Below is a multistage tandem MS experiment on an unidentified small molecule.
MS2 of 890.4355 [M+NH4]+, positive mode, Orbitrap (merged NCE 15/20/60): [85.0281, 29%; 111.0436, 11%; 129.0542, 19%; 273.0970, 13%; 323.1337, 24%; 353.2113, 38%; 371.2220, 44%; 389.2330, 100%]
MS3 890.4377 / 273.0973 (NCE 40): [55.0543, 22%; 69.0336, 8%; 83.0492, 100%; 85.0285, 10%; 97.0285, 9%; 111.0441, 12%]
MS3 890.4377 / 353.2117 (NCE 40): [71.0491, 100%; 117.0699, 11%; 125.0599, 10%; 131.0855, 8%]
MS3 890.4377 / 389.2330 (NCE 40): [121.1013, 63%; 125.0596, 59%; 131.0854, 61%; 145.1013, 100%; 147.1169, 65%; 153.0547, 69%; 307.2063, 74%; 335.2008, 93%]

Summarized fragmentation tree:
C42H68NO19+, minus C19H39NO16 gives C23H29O3+
C42H68NO19+, minus C19H35NO14 gives C23H33O5+
{"formula": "C42H64O19", "class": "Lipids and lipid-like molecules > Steroids and steroid derivatives > Steroid lactones", "np_class": "Terpenoids > Steroids", "smiles": "C12(O)CCC(C3=CC(=O)OC3)C1(C)CCC1C2CCC2CC(OC3OC(C)C(OC4OC(COC5OC(CO)C(O)C(O)C5O)C(O)C(O)C4O)C(OC)C3O)CCC21C=O", "name": "Thevetin A", "main_genus": "Thevetia"}
